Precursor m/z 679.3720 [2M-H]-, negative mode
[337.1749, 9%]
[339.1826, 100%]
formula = C19H24N4O2
fragments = 339.1826 C19H23N4O2-
instrument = Bruker timsTOF Pro 2
collision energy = 20 eV
ccs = 252.9
